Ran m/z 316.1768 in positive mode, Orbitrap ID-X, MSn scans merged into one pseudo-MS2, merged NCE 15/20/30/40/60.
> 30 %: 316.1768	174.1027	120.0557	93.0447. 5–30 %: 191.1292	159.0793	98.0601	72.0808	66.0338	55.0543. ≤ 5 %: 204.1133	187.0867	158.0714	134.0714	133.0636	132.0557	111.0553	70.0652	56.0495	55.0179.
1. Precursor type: [M+H]+
2. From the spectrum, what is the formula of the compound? C16H21N5O2
3. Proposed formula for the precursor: C16H22N5O2+
4. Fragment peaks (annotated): 191.1292 C10H15N4+; 174.1027 C10H12N3+; 120.0557 C6H6N3+; 93.0447 C5H5N2+; 72.0808 C4H10N+
5. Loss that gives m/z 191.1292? C6H7NO2
6. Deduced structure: CC(C)C(NC(=O)C1CCCC(=O)N1)c1nnc2ccccn12
